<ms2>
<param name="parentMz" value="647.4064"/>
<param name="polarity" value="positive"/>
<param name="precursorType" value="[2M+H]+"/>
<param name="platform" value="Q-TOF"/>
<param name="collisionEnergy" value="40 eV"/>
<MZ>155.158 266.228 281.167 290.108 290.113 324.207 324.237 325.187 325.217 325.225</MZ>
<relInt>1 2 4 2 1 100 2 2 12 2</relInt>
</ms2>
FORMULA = C20H25N3O
SMILES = CN1CCC2(CCCN2C(=O)Cc2cccc3ncccc23)CC1
